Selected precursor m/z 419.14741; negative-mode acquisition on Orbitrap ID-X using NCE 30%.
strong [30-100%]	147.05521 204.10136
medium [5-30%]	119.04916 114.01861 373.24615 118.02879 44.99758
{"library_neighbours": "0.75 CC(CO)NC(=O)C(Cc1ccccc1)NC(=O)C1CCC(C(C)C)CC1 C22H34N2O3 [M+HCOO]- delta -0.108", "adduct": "[M-H]-", "neutral_mass": "420.1546", "formula": "C21H20N6O4", "fragments": "44.99758 CHO2-"}
